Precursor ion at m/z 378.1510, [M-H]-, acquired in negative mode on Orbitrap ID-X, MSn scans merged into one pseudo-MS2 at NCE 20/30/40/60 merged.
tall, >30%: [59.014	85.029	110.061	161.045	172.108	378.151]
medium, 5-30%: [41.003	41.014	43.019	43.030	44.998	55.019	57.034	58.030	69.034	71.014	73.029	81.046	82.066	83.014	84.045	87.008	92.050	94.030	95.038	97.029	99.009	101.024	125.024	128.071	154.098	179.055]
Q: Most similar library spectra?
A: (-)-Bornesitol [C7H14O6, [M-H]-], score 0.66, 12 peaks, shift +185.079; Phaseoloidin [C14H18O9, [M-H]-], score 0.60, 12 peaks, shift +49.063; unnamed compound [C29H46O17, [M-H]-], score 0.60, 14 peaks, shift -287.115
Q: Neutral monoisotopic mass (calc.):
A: 379.1591
Q: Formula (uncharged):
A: C14H25N3O9
Q: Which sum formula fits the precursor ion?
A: C14H24N3O9-
Q: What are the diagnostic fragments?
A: 59.014 = acetate or sugar cross-ring ion
Q: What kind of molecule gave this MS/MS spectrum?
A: Organooxygen compounds / Carbohydrates and carbohydrate conjugates
Q: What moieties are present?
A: carboxylic acid, alcohol, primary amine
Q: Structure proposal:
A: CC1OC(OC2C(O)C(O)C(O)C(O)C2O)C(N)CC1N=C(N)C(=O)O
Q: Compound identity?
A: Kasuminl
